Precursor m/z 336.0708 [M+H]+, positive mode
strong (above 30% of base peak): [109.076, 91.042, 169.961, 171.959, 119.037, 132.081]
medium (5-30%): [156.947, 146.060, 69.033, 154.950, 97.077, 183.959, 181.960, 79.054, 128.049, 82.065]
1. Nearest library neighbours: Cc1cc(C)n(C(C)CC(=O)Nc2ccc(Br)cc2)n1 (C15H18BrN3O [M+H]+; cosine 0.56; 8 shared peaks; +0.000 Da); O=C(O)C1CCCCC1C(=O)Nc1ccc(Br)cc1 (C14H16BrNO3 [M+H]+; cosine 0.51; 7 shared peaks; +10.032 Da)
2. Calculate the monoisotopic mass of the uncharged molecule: 335.0633
3. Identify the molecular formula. C15H18BrN3O
4. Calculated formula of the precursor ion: C15H19BrN3O+
5. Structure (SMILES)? Cc1cc(C)n(CC(C)C(=O)Nc2ccccc2Br)n1
6. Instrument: Bruker timsTOF Pro 2
7. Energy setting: 60 eV
8. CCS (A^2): 168.9
